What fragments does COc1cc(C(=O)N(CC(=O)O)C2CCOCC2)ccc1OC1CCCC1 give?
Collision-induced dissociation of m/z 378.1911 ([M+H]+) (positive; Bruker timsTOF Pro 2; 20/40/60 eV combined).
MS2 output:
151.039 100 C8H7O3+
219.102 37 C13H15O3+
123.044 17 C7H7O2+
108.021 6 C6H4O2+
77.038 3 C6H5+
